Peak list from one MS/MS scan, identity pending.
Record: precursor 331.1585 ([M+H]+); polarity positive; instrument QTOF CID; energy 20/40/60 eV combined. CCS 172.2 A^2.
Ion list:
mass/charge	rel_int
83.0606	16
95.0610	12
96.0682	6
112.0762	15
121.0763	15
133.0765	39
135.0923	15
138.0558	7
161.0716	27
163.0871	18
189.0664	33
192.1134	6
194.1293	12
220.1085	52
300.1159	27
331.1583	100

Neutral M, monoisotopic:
330.1503
Composition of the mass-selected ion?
C14H21F2N4O3+
Neutral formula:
C14H20F2N4O3
What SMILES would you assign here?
CN1C(=O)CCC(C(=O)NCC(F)(F)CO)C1c1nccn1C
